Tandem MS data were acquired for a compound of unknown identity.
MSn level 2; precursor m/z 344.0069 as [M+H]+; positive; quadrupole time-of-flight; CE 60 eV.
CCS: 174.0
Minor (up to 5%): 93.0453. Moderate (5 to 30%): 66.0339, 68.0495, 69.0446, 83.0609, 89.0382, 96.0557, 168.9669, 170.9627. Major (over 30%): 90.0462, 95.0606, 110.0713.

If [M+H]+ is correct, the neutral compound is 344.0069 - 1.0073 = 342.9996 Da.
Allowing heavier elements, C12H14BrN3O2S fits at +1.8 ppm (RDBE 7).
Annotated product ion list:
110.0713 C5H8N3+, loss of C7H7BrO2S
95.0606 C5H7N2+, loss of C7H8BrNO2S
90.0462 C7H6+, loss of C5H9BrN3O2S
89.0382 C7H5+, loss of C5H10BrN3O2S
83.0609 C4H7N2+, loss of C8H8BrNO2S
These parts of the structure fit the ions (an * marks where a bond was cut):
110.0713 *NCc1cnn(C)c1
95.0606 *Cc1cnn(C)c1
90.0462 *c1cccc(*)c1C
89.0382 *c1cccc(*)c1C
This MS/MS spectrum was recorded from Cc1c(Br)cccc1S(=O)(=O)NCc1cnn(C)c1, which has the formula C12H14BrN3O2S.
